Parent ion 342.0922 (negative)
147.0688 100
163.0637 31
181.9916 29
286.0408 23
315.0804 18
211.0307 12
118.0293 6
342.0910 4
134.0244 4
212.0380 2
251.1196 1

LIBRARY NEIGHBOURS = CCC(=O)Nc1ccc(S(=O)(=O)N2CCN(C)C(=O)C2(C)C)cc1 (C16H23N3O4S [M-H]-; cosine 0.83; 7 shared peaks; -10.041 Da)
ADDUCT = [M-H]-
NEUTRAL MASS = 343.0991
FORMULA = C17H17N3O3S
NEUTRAL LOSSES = CHN (hydrogen cyanide) to 315.0804
SMILES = CCC(=O)Nc1ccc(S(=O)(=O)Nc2ccc(CC#N)cc2)cc1
INSTRUMENT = Bruker timsTOF Pro 2
COLLISION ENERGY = 40 eV
CCS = 185.5
